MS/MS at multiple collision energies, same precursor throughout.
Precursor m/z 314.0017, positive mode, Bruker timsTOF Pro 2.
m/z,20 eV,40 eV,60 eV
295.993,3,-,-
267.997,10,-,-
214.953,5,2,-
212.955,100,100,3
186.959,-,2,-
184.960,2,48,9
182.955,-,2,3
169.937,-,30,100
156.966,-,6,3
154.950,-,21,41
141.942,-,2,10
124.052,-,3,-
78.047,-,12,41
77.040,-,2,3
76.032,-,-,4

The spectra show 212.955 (C8H6BrO2+) as the strongest signal at low energy, with 169.937 (C6H3BrO+) taking its place at high energy.
Q: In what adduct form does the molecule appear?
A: [M+H]+
Q: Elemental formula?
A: C12H12BrNO4
Q: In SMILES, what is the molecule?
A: COc1ccc(Br)c(C(=O)NC2(C(=O)O)CC2)c1
